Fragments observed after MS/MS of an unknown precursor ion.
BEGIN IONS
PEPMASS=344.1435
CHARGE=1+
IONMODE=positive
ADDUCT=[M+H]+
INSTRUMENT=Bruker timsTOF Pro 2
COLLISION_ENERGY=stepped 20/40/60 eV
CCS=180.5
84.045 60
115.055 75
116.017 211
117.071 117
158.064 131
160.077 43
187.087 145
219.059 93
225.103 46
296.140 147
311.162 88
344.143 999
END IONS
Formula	C18H21N3O2S
Groups	lactam, thioether, benzene ring, pyrimidine
Smiles	Cc1c(-c2ccccc2)[nH]c(SC2CCN(C(C)C)C2=O)nc1=O
